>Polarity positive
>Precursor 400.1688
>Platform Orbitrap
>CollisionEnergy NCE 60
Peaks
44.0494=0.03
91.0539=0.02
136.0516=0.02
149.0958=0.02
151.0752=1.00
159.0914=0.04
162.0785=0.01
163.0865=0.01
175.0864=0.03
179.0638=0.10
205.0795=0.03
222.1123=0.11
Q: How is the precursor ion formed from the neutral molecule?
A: [M+H]+
Q: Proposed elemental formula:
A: C21H25N3O3S
Q: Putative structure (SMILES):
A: COc1ccc(CC(=O)NCCn2nc(C)c(-c3ccsc3)c2C)cc1OC
